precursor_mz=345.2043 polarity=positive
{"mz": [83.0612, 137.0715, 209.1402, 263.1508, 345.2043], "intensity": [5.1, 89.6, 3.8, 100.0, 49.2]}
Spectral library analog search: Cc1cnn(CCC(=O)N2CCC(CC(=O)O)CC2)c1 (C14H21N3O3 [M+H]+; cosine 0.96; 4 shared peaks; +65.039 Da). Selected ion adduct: [M+H]+. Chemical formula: C17H24N6O2. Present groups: amide; methoxy; piperazine; pyrazole; pyrimidine. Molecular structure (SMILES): n1c(C)cc(OC)nc1N1CCN(C(=O)CCn2cc(C)cn2)CC1. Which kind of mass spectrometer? Bruker timsTOF Pro 2. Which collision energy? 20 eV. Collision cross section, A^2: 183.9.
